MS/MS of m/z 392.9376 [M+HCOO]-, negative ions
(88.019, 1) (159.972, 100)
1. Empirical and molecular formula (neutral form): C13H8Cl4N2O
2. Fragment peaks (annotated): 159.972 C6H4Cl2N-
3. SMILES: O=C(Nc1cc(Cl)cc(Cl)c1)Nc1cc(Cl)cc(Cl)c1
4. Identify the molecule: 1,3-bis(3,5-dichlorophenyl)urea
5. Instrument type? Orbitrap ID-X
6. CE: 60% (normalized)
